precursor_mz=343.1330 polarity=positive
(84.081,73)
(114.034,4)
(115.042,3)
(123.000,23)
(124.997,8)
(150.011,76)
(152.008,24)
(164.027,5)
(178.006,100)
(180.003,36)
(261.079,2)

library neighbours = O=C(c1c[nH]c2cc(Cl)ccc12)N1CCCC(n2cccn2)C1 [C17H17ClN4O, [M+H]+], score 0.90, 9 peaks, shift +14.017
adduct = [M+H]+
formula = C18H19ClN4O
fragments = 178.006 C9H5ClNO+, 150.011 C8H5ClN+, 115.042 C8H5N+, 114.034 C8H4N+, 84.081 C5H10N+
smiles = Cc1cnn(CC2CCCN2C(=O)c2c[nH]c3cc(Cl)ccc23)c1
instrument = Bruker timsTOF Pro 2
collision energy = 60 eV
ccs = 184.7
